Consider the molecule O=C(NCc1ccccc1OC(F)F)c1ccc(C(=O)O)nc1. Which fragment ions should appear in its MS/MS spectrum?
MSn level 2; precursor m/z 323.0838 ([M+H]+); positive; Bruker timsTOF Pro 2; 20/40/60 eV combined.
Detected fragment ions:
83.030|112 91.054|88 [C7H7+] 107.050|115 109.045|999 [C7H6F+] 124.020|83 134.060|225 [C8H8NO+] 157.046|829 [C8H7F2O+] 277.079|449 [C14H11F2N2O2+] 305.072|187 [C15H11F2N2O3+] 323.085|253 [C15H13F2N2O4+]
Ion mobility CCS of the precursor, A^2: 173.8
